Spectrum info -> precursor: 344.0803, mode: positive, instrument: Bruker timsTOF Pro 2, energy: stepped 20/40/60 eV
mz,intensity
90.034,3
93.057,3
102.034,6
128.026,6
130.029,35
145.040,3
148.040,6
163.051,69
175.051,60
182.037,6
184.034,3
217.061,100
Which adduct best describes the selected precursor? [M+H]+
Molecule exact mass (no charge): 343.0724
Top-ranked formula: C17H14ClN3O3
Resolved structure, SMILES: O=C(CCn1[nH]c(=O)c2ccccc2c1=O)Nc1cccc(Cl)c1
